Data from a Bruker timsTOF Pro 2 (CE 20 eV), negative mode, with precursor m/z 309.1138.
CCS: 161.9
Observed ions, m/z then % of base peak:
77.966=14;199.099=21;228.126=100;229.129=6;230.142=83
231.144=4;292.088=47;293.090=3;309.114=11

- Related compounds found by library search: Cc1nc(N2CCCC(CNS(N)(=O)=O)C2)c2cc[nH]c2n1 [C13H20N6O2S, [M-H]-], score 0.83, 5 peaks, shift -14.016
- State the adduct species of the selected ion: [M-H]-
- Formula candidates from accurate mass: C12H18N6O2S (-0.4 ppm), C16H19FO5 (-1.9 ppm), C13H20F2O6 (-5.5 ppm), C9H20Cl2N8 (+7.3 ppm), C11H20ClF5N2 (-7.9 ppm); 45 CHNOPSFCl formulas within 10 ppm
- Elemental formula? C12H18N6O2S
- Assigned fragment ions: 292.088 C12H14N5O2S-; 230.142 C12H16N5-; 228.126 C12H14N5-
- Calculate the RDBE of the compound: 7
- Propose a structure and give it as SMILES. NS(=O)(=O)NCC1CCCN(c2ncnc3[nH]ccc23)C1
